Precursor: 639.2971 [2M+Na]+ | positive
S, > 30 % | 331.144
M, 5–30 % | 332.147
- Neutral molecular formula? C16H21FN2O3
- Instrument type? Bruker timsTOF Pro 2
- CE: 60 eV
- Collision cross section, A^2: 236.0
